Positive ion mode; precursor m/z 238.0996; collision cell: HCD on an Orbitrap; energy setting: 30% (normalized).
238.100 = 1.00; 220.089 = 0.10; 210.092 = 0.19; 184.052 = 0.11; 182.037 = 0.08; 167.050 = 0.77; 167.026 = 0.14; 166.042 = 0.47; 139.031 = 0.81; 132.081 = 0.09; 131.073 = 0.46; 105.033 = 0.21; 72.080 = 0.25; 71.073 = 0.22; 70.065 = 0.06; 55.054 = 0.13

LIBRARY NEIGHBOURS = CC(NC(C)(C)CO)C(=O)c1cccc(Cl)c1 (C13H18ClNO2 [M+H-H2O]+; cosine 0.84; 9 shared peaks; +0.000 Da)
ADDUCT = [M+H-H2O]+
FORMULA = C13H18ClNO2
PRECURSOR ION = C13H17ClNO+
FRAGMENTS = 166.042 C9H9ClN+; 139.031 C8H8Cl+; 131.073 C9H9N+
CLASS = Organoheterocyclic compounds > Oxazinanes
SMILES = c1(C2(O)OCC(C)(C)NC2C)cccc(Cl)c1
NAME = Radafaxine
